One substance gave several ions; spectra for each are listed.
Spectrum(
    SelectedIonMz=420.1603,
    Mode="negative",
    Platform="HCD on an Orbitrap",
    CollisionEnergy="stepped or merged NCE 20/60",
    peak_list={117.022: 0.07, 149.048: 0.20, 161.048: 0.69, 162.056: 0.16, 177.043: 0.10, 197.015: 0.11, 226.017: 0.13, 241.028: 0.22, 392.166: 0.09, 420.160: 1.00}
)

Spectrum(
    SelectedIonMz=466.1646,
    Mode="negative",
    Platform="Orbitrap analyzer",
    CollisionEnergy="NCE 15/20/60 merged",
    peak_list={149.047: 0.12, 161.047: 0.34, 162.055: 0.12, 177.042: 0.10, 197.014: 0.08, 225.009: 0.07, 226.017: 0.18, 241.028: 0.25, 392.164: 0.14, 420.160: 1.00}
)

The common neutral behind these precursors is 421.1676 from 420.1603 as [M-H]-; 421.1664 from 466.1646 as [M+HCOO]-.
formula: C20H27N3O5S
fragments: from the [M+HCOO]- precursor, 392.164 C19H26N3O4S-; 241.028 C9H9N2O4S-; 226.017 C9H8NO4S-; 161.047 C9H7NO2-; 149.047 C8H7NO2-
smiles: C1CN(S(=O)(=O)c2ccc3c(c2)NC(=O)C(C)O3)CCC1C(=O)NC1CCCC1
name: N-cyclopentyl-1-[(2-methyl-3-oxo-3,4-dihydro-2H-1,4-benzoxazin-6-yl)sulfonyl]piperidine-4-carboxamide
